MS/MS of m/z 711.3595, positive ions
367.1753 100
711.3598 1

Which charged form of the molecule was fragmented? [2M+Na]+
neutral_monoisotopic_mass: 344.1848
Elemental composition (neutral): C18H24N4O3
Instrument: Bruker timsTOF Pro 2
CE: stepped 20/40/60 eV
Collision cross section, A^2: 253.0
